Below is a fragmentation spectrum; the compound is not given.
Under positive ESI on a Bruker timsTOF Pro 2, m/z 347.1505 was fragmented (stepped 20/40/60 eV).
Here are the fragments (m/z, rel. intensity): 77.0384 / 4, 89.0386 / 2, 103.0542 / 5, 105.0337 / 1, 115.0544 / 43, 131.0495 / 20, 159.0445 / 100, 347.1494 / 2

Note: [M+H]+ assumed; M = 347.1505 - 1.0073 = 346.1432 Da.
Accurate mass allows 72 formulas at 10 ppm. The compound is C20H18N4O2 (+0.7 ppm, 14 rings plus double bonds).
Diagnostic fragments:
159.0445 C10H7O2+, loss of C10H12N4
131.0495 C9H7O+, loss of C11H12N4O
115.0544 C9H7+, loss of C11H12N4O2
103.0542 C8H7+, loss of C12H12N4O2
77.0384 C6H5+, loss of C14H14N4O2; phenyl
Suggested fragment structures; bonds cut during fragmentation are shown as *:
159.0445 *C(=O)C1=Cc2ccccc2OC1
131.0495 *C1=Cc2ccccc2OC1
77.0384 *c1ccccc1*
Hence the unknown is N#Cc1ccnc(N2CCN(C(=O)C3=Cc4ccccc4OC3)CC2)c1, corresponding to C20H18N4O2.
